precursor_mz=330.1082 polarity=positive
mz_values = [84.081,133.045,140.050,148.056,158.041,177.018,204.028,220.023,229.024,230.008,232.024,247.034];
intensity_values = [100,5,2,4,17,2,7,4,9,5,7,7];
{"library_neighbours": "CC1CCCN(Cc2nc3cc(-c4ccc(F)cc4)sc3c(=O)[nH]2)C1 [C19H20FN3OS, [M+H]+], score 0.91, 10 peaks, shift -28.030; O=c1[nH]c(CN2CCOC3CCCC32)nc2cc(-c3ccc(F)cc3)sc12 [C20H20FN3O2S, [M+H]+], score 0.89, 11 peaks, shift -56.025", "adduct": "[M+H]+", "candidate_formulas": "C12H19F3NO4P (+1.7 ppm), C17H16FN3OS (+3.4 ppm), C17H11N7O (-4.8 ppm); 62 CHNOPSFCl formulas within 10 ppm", "formula": "C17H16FN3OS", "fragments": "247.034 C12H8FN2OS+, 230.008 C12H5FNOS+, 229.024 C12H6FN2S+, 84.081 C5H10N+", "rdbe": "11", "smiles": "O=c1[nH]c(CN2CCCC2)nc2cc(-c3ccc(F)cc3)sc12", "instrument": "Bruker timsTOF Pro 2", "collision_energy": "60 eV", "ccs": "180.7"}
